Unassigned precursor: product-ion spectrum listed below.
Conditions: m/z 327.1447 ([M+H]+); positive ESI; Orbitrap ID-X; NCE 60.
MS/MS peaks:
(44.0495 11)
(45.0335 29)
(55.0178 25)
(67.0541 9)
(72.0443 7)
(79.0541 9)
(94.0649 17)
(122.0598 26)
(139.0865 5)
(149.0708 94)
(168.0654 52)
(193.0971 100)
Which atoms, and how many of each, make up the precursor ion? C17H19N4O3+
Product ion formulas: 193.0971 C10H13N2O2+, 149.0708 C8H9N2O+, 122.0598 C7H8NO+
What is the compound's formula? C17H18N4O3
What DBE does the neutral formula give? 11
SMILES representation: O=C(NCCn1cc(-c2ccoc2)cn1)c1noc2c1CCCC2
